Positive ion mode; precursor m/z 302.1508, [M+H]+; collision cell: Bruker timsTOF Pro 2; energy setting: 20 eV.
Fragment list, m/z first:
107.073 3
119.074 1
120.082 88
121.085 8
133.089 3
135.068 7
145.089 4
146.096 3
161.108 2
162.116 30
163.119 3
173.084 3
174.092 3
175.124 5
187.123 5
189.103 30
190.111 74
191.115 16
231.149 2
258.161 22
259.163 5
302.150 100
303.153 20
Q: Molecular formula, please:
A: C16H19N3O3
Q: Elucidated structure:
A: CCCc1nn(C2CCN(c3ccc(C)cc3)C2=O)c(=O)o1
